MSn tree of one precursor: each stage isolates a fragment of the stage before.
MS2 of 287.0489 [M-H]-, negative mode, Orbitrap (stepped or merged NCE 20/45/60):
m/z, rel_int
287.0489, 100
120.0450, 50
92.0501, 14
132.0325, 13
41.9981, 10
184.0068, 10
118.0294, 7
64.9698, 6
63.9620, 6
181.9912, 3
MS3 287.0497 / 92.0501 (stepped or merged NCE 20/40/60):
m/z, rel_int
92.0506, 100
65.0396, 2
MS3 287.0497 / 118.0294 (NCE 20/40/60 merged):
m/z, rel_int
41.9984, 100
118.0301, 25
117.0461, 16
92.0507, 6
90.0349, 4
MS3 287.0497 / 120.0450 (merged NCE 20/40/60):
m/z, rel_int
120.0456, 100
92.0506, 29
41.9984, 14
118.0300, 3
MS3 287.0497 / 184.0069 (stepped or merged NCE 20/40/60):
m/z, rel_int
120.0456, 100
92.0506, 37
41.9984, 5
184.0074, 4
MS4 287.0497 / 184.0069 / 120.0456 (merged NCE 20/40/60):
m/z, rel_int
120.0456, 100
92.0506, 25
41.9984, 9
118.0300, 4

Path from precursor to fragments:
C14H11N2O3S-, minus C8H5NO3S gives C6H6N-
C14H11N2O3S-, minus C7H7NO2S gives C7H4NO-
C14H11N2O3S-, minus C7H5NO2S gives C7H6NO-
C14H11N2O3S-, minus C7H5N gives C7H6NO3S-, minus O2S gives C7H6NO-
State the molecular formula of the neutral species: C14H12N2O3S. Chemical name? 2-benzyl-2H-1,2,4-benzothiadiazin-3(4H)-one 1,1-dioxide. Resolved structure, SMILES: O=C1Nc2ccccc2S(=O)(=O)N1Cc1ccccc1.
